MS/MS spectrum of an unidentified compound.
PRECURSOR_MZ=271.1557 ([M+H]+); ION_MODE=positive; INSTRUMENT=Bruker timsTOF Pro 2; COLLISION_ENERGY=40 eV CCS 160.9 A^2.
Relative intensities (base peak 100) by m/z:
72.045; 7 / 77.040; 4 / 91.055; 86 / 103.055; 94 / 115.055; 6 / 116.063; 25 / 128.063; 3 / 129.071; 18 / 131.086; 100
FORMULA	C15H18N4O
SMILES	O=C(CCn1ccnn1)NCC1(c2ccccc2)CC1
NAME	N-[(1-phenylcyclopropyl)methyl]-3-(1H-1,2,3-triazol-1-yl)propanamide
